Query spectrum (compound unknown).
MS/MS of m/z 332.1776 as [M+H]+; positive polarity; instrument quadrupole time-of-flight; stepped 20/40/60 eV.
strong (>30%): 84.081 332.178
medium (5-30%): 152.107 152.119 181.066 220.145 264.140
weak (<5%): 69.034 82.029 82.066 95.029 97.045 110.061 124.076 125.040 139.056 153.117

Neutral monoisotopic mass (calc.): 331.1696. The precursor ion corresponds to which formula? C18H23FN3O2+. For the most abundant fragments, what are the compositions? 220.145 C12H18N3O+, 152.107 C9H14NO+, 84.081 C5H10N+. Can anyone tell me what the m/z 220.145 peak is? C12H18N3O+. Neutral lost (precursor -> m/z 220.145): C6H5FO. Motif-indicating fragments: 84.081 = tetrahydropyridinium (piperidine type). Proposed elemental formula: C18H22FN3O2. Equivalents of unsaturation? 9. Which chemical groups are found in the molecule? amide, benzene ring, piperidine, pyrazole, aryl fluoride. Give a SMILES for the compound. O=C(CCCOc1ccccc1F)N1CCCC(n2cccn2)C1.
